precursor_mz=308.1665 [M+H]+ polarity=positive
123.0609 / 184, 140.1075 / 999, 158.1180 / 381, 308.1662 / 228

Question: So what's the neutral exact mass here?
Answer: 307.1584
Question: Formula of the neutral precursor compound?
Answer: C17H22FNO3
Question: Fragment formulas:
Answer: 158.1180 C8H16NO2+; 140.1075 C8H14NO+; 123.0609 C8H8F+
Question: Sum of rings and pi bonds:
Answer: 7
Question: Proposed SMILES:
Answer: CC(C(=O)N1CCCCC1CCC(=O)O)c1ccccc1F
Question: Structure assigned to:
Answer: 3-{1-[2-(2-fluorophenyl)propanoyl]piperidin-2-yl}propanoic acid
Question: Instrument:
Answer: Bruker timsTOF Pro 2
Question: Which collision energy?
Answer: 20 eV
Question: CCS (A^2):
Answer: 166.9
